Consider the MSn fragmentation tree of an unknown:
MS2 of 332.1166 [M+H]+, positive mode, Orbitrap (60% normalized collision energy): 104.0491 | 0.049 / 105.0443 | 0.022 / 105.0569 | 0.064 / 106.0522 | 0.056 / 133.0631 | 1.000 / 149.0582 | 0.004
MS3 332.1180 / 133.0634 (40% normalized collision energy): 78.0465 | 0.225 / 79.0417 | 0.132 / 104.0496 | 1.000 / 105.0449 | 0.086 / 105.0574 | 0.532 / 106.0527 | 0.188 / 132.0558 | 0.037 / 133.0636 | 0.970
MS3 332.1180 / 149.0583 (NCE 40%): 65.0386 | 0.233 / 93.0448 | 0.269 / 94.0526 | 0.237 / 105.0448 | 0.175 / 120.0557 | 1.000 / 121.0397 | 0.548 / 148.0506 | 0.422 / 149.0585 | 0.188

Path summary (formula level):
C15H18N5O2S+, minus C8H11N2O2S gives C7H7N3+
Molecular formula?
C15H17N5O2S
Structure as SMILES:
O=S(=O)(Nc1cccc2cn[nH]c12)c1ccnn1CC1CCC1
